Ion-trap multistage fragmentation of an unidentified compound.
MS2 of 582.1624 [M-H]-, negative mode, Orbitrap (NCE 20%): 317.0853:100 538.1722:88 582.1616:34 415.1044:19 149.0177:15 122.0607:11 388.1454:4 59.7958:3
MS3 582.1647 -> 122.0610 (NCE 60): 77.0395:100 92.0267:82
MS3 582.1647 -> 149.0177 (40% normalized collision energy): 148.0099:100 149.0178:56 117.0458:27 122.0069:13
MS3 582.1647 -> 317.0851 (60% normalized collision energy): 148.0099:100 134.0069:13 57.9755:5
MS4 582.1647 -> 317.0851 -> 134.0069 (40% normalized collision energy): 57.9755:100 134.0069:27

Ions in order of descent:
C31H28N5O3S2- -(C24H20N4O2S2)-> C7H8NO-
C31H28N5O3S2- -(C24H23N3O3S)-> C7H5N2S-
Question: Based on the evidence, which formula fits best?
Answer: C31H29N5O3S2
Question: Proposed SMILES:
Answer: NCc1ccc(OCCCc2sc(-c3ccc4c(c3)C(=NNc3nc5ccccc5s3)CCC4)nc2C(=O)O)cc1
